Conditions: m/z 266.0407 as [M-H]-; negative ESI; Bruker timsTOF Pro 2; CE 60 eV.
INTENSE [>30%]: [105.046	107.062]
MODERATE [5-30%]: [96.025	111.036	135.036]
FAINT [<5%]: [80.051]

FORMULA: C11H10FN3O2S
FRAGMENTS: 107.062 C6H7N2-, 105.046 C6H5N2-, 96.025 C5H3FN-, 80.051 C5H6N-
RDBE: 8
SMILES: Cc1ccnc(NS(=O)(=O)c2cncc(F)c2)c1
